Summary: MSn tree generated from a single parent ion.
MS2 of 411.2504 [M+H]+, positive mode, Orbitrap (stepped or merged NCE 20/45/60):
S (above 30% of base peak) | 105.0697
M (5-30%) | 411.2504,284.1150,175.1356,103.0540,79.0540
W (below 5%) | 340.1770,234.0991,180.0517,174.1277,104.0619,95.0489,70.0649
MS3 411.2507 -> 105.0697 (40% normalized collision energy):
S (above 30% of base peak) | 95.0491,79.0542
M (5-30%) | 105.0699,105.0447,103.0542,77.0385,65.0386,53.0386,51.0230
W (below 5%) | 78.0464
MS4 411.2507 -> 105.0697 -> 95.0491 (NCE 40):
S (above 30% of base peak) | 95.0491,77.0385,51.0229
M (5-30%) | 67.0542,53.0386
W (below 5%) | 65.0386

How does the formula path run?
C22H31N6O2+ -(C14H22N6O2)-> C8H9+
- Which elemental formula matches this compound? C22H30N6O2
- Chemical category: Organoheterocyclic compounds / Pteridines and derivatives
- Proposed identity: Vesatolimod
- Propose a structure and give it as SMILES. CCCCOc1nc(N)c2c(n1)N(Cc1cccc(CN3CCCC3)c1)CC(=O)N2
